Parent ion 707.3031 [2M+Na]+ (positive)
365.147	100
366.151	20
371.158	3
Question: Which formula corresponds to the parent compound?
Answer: C19H22N2O4
Question: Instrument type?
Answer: Bruker timsTOF Pro 2
Question: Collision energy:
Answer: 20 eV
Question: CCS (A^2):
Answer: 258.5
